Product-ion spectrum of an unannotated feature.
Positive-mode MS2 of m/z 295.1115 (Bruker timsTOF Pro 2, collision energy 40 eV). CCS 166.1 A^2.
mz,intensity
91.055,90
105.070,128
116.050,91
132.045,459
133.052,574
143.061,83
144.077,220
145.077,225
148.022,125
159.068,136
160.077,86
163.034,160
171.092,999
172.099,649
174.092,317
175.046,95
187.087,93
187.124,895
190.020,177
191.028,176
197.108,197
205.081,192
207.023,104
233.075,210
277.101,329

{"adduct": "[M+H]+", "neutral_mass": "294.1038", "fragments": "187.124 C12H15N2+; 172.099 C11H12N2+; 171.092 C11H11N2+", "formula": "C14H18N2O3S", "groups": "sulfone, alcohol, benzene ring, imidazole", "smiles": "CC(C)c1ccc(-n2ccnc2S(=O)(=O)CCO)cc1"}
